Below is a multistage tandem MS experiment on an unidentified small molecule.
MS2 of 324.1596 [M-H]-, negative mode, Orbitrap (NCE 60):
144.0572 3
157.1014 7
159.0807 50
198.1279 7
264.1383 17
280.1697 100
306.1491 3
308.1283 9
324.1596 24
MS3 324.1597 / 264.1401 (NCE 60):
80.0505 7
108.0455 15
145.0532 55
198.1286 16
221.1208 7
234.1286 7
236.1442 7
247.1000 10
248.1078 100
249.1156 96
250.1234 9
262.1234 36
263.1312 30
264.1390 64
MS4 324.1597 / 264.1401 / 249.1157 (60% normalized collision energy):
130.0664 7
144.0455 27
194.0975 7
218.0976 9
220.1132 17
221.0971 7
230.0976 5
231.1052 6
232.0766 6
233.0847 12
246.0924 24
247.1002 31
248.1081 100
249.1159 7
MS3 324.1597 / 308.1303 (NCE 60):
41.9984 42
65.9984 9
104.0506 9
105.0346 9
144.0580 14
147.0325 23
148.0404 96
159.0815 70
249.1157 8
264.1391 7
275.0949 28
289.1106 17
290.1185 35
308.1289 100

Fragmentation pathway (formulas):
C20H22NO3-, minus C2H4O2 gives C18H18NO-, minus CH3 gives C17H15NO-
C20H22NO3-, minus CH4 gives C19H18NO3-
FORMULA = C20H23NO3
SMILES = Cc1cc(C)c(-c2c(O)[nH]c3c(c2=O)C(=O)CC(C)(C)C3)c(C)c1
